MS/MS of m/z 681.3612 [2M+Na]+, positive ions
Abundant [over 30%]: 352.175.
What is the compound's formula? C17H23N5O2. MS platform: Bruker timsTOF Pro 2. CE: 20 eV. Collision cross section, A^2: 248.0.
